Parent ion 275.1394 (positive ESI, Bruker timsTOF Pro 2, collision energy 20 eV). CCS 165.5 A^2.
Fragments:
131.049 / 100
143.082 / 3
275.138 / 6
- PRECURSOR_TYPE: [M+H]+
- Mass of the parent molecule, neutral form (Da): 274.1317
- Formula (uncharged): C15H18N2O3
- What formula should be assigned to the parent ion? C15H19N2O3+
- Peak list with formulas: 131.049 C9H7O+
- Propose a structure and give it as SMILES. O=C(O)CN1CCN(Cc2cc3ccccc3o2)CC1
